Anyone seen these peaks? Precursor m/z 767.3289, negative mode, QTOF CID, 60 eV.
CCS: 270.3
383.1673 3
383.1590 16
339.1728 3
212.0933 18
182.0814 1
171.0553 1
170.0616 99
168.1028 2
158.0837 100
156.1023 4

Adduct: [2M-H]-
Neutral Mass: 384.1685
Formula: C21H24N2O5
Fragments: 212.0933 C10H14NO4-, 170.0616 C11H8NO-, 158.0837 C7H12NO3-
Rdbe: 11
Groups: carboxylic acid; amide; benzene ring
Smiles: c1cc(C(=O)NCCC(=O)N(CC(=O)O)C2CCOCC2)cc2ccccc12
